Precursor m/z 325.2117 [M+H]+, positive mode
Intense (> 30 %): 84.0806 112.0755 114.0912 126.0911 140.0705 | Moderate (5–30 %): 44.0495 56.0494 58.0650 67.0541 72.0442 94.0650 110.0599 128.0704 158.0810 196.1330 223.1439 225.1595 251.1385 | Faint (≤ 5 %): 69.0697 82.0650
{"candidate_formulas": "C12H29ClN6O2 (+1.1 ppm), C17H28N2O4 (-1.5 ppm), C11H29N6O3P (+1.7 ppm), C10H28N8O2S (-3.6 ppm); 10 CHNOPSFCl formulas within 5 ppm", "formula": "C17H28N2O4", "fragments": "140.0705 C7H10NO2+; 126.0911 C7H12NO+; 114.0912 C6H12NO+; 112.0755 C6H10NO+; 84.0806 C5H10N+", "diagnostic_ions": "84.0806 = tetrahydropyridinium (piperidine type)", "smiles": "C1(C(=O)N2CC3COCC3C2)CCCN(C(=O)OC(C)(C)C)C1", "instrument": "Orbitrap ID-X", "collision_energy": "NCE 60%"}
